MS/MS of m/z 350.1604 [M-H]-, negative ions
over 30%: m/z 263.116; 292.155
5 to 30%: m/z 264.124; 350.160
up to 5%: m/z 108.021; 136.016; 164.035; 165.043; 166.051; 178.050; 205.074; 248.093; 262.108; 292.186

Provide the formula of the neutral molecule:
C18H25NO6
Assign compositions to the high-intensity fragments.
292.155 C16H22NO4-, 264.124 C14H18NO4-, 263.116 C14H17NO4-
Ring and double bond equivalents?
7
Deduced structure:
CCOc1cc(C(=O)N(C)CC2CCCCO2)ccc1OCC(=O)O
Instrument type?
Orbitrap ID-X
CE:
NCE 20/30/60 merged
